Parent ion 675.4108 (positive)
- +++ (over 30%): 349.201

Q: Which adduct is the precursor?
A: [2M+Na]+
Q: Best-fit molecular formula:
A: C19H26N4O
Q: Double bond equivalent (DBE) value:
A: 9
Q: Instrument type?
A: Bruker timsTOF Pro 2
Q: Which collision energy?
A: 40 eV
Q: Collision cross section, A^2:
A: 253.1
